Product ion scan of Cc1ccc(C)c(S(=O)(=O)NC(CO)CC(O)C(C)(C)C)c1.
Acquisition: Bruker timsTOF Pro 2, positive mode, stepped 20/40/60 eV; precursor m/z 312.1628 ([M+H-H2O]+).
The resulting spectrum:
strong (>30%): 105.070 109.102 228.069 169.032
medium (5-30%): 79.054 77.039 103.055 127.112
CCS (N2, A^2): 164.5
